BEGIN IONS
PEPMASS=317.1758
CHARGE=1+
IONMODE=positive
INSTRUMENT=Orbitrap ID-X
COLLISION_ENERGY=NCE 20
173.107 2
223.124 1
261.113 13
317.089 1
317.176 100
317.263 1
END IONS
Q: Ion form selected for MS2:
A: [M+H]+
Q: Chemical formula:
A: C20H20N4
Q: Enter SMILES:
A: CCCCn1c(-c2cccc(C)c2)nc2nc3ccccc3nc21
Q: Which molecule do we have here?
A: 1-butyl-2-(3-methylphenyl)-1H-imidazo[4,5-b]quinoxaline
